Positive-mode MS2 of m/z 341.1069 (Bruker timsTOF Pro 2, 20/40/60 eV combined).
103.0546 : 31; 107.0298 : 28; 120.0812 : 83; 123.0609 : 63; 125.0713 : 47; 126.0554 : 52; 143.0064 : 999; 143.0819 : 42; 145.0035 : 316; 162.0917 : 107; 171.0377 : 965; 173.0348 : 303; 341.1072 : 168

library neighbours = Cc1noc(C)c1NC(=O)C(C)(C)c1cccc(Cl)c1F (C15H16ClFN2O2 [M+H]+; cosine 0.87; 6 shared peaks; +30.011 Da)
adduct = [M+H]+
neutral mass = 340.0990
formula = C16H18ClFN2O3
fragments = 171.0377 C9H9ClF+; 162.0917 C10H12NO+; 123.0609 C8H8F+
smiles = CC(C)(C(=O)NCCN1C(=O)CCC1=O)c1ccc(Cl)cc1F
name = 2-(4-chloro-2-fluorophenyl)-N-[2-(2,5-dioxopyrrolidin-1-yl)ethyl]-2-methylpropanamide
